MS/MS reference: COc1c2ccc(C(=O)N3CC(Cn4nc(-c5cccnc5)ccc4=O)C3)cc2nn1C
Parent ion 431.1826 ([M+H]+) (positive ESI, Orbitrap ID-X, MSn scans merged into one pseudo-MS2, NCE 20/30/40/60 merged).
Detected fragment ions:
30-100% | 103.0177 146.0474 [C8H6N2O+] 186.0662 [C10H8N3O+] 189.0658 [C10H9N2O2+] 244.1081 [C13H14N3O2+] 431.1819 [C23H23N6O3+]
5-30% | 65.0385 75.0228 120.0443 [C7H6NO+] 161.0709 [C9H9N2O+] 174.0424 [C9H6N2O2+] 174.0662 [C9H8N3O+]
